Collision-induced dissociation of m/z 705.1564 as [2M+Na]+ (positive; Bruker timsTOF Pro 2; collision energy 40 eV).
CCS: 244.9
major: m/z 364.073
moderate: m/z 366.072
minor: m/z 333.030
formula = C17H15N3O3S
name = 5-methyl-N-[2-(methylcarbamoyl)phenyl]-2-(thiophen-2-yl)-1,3-oxazole-4-carboxamide
smiles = CNC(=O)c1ccccc1NC(=O)c1nc(-c2cccs2)oc1C
